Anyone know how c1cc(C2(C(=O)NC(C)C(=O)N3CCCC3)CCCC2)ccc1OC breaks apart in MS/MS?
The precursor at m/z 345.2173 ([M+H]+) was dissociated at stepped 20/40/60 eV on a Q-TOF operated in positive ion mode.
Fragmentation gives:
**Tall (30-100%)** 121.0653 [C8H9O+]; 175.1129 [C12H15O+]
**Medium (5-30%)** 72.0812 [C4H10N+]; 246.1498 [C15H20NO2+]; 274.1443 [C16H20NO3+]
**Short (0-5%)** 91.0547 [C7H7+]; 134.0730 [C9H10O+]
Collision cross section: 188.1
